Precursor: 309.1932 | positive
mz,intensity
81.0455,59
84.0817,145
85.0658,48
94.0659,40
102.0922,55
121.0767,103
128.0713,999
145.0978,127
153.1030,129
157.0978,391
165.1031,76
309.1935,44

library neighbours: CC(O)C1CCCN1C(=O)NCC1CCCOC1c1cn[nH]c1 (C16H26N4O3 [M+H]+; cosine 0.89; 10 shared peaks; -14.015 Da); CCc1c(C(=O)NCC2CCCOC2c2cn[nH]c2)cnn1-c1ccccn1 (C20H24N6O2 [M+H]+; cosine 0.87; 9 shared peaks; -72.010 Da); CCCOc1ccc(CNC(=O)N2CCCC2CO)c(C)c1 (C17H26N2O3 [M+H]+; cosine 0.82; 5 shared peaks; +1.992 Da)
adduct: [M+H]+
formula: C15H24N4O3
smiles: N1(C(=O)NCC2CCCOC2c2cn[nH]c2)CCCC1CO
instrument: Bruker timsTOF Pro 2
collision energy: stepped 20/40/60 eV
ccs: 172.4
